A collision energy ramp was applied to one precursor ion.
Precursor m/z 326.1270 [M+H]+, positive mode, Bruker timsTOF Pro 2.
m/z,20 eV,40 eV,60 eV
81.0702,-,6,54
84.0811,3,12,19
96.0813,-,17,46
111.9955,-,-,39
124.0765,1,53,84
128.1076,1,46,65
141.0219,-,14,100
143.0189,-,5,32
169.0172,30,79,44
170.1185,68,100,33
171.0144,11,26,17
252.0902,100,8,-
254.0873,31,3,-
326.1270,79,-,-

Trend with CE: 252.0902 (C12H15ClN3O+) dominant early, 141.0219 (C6H6ClN2+) dominant late.
- Which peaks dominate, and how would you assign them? 252.0902 C12H15ClN3O+, 170.1185 C9H16NO2+, 169.0172 C7H6ClN2O+, 141.0219 C6H6ClN2+, 128.1076 C7H14NO+, 124.0765 C7H10NO+, 111.9955 C5H3ClN+, 96.0813 C6H10N+
- Predicted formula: C15H20ClN3O3
- 2D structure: COC(=O)CC1CCCCN1CC(=O)Nc1ccc(Cl)cn1
